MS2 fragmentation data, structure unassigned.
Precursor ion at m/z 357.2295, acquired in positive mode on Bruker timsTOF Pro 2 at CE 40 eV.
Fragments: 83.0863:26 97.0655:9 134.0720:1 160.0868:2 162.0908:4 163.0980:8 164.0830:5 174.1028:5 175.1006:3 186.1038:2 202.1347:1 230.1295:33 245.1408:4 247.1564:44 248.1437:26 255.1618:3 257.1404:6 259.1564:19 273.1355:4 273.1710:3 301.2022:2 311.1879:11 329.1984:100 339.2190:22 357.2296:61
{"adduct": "[M+H]+", "neutral_losses": "C2H4 (ethylene) to 329.1984", "formula": "C20H28N4O2", "smiles": "CCC1(C(=O)Nc2ncnc3c2c(C)c(C)n3CC2CCCO2)CCC1"}
